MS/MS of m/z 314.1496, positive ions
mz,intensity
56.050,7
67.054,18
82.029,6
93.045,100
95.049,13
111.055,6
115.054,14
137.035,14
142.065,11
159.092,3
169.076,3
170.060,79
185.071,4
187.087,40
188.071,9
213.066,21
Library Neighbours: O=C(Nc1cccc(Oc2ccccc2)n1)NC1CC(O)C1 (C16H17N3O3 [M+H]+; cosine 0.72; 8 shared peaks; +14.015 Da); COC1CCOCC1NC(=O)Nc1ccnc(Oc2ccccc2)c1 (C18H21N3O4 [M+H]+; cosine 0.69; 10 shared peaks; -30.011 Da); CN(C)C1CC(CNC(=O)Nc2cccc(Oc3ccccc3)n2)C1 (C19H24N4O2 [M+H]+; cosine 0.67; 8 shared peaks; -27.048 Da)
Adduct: [M+H]+
Candidate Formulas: C17H19N3O3 (-1.0 ppm), C9H23N5O5S (+1.1 ppm), C13H23F3NO2P (+1.5 ppm), C12H22F3N3OS (-4.0 ppm); 18 CHNOPSFCl formulas within 5 ppm
Formula: C17H19N3O3
Precursor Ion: C17H20N3O3+
Fragments: 187.087 C11H11N2O+, 170.060 C11H8NO+, 93.045 C5H5N2+
Groups: alcohol; urea; benzene ring; pyridine
Smiles: O=C(NCC1CC(O)C1)Nc1cccc(Oc2ccccc2)n1
Instrument: Orbitrap ID-X
Collision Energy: NCE 60
